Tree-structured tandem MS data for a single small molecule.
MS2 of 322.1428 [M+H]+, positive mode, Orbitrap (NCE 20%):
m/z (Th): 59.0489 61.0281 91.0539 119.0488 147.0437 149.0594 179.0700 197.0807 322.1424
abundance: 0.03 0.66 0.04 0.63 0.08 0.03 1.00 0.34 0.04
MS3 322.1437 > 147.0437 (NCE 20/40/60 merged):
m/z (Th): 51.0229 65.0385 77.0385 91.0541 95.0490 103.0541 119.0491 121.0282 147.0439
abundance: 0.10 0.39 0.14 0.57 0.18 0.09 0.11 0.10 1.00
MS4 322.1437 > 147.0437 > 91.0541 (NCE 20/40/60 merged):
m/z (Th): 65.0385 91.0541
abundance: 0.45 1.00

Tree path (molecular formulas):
C20H20NO3+ -(C11H13NO)-> C9H7O2+ -(C2O2)-> C7H7+
FORMULA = C20H19NO3
SMILES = c1cccc(C(=O)Nc2cccc3ccccc23)c1OCCOC
